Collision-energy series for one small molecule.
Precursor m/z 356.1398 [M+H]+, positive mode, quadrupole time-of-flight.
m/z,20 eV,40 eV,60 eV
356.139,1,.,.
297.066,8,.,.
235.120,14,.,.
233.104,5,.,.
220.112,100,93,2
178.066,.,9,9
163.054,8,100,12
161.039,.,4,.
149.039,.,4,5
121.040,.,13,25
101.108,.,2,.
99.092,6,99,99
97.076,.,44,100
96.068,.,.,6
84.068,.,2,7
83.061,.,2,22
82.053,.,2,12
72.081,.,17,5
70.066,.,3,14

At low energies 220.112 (C8H18N3O2S+) dominates the spectrum; 97.076 (C5H9N2+) does so at high energies.
Which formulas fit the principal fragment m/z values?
235.120 C11H15N4O2+, 220.112 C8H18N3O2S+, 121.040 C6H5N2O+, 99.092 C5H11N2+, 97.076 C5H9N2+, 83.061 C4H7N2+, 82.053 C4H6N2+, 72.081 C4H10N+
Determine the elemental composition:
C14H21N5O4S
Structure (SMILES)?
CC(C)NS(=O)(=O)N1CCN(Cc2nc(-c3ccco3)no2)CC1
